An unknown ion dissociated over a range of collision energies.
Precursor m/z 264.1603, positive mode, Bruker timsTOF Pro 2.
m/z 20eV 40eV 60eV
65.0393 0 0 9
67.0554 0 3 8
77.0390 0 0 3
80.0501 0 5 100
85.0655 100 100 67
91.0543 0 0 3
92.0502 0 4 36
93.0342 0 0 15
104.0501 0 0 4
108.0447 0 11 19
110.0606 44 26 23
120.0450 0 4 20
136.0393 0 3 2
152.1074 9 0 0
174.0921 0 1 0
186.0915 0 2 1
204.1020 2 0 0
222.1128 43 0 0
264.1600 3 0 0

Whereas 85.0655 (C5H9O+) is the most intense fragment under gentle conditions, 80.0501 (C5H6N+) prevails under harsh ones.
1. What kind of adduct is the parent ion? [M+H]+
2. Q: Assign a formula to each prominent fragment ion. 222.1128 C12H16NO3+; 120.0450 C7H6NO+; 110.0606 C6H8NO+; 108.0447 C6H6NO+; 93.0342 C6H5O+; 92.0502 C6H6N+; 85.0655 C5H9O+; 80.0501 C5H6N+
3. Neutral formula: C15H21NO3
4. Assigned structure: c1ccc(OC(C)C)c(NC(=O)C2OCCC2C)c1
5. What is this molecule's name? (2S,3R)-3-methyl-N-[2-(propan-2-yloxy)phenyl]oxolane-2-carboxamide
